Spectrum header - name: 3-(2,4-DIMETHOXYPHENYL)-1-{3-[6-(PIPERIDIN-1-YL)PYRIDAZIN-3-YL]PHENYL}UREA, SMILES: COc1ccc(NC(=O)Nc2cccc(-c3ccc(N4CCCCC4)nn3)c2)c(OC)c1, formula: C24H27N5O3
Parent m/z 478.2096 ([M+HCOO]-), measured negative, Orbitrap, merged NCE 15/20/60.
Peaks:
44.9977 17
122.0243 51
137.0477 35
152.0709 28
253.1452 100 C15H17N4-
255.0761 4
297.1351 3
376.1403 3 C20H18N5O3-
432.2033 59 C24H26N5O3-
